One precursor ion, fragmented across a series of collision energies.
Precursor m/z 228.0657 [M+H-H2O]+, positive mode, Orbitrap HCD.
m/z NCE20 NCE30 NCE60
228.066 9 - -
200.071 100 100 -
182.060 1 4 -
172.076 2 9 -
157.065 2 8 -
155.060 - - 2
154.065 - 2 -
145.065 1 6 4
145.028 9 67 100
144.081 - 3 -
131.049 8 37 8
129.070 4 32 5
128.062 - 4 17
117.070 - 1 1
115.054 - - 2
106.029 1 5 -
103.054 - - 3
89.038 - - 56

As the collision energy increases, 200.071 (C12H10NO2+) gives way to 145.028 (C9H5O2+) as the dominant ion.
Formula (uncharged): C13H11NO4
Connectivity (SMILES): c1cccc2cc(C(=O)NC3(C(=O)O)CC3)oc12
